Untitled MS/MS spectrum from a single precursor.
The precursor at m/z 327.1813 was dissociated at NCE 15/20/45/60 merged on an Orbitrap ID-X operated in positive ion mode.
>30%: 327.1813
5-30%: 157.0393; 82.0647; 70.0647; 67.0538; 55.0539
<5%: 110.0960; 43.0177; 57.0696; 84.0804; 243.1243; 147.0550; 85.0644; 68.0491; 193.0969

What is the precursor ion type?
[M+H]+
Neutral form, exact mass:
326.1743
What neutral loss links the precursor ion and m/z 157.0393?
C9H18N2O
Diagnostic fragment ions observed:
70.0647 = pyrrolinium (proline/pyrrolidine immonium), 57.0696 = butyl cation
Formula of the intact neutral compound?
C18H22N4O2
Unsaturation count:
10
Which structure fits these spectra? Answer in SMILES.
c1(C(=O)NC2CCN(C3CCOCC3)C2)ccc2nccnc2c1
Molecule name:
N-[1-(Oxan-4-yl)pyrrolidin-3-yl]quinoxaline-6-carboxamide
